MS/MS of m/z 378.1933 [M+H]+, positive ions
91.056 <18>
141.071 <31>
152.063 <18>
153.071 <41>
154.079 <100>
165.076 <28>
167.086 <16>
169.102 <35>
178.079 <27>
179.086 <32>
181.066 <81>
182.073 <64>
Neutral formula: C21H23N5O2. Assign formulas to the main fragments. 181.066 C13H9O+; 179.086 C14H11+; 169.102 C13H13+; 154.079 C12H10+; 153.071 C12H9+. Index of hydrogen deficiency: 13. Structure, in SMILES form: Cc1cccc(Oc2ccccc2CNC(=O)NC2CCc3ncnn3C2)c1. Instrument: Bruker timsTOF Pro 2. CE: 60 eV. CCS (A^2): 185.6.
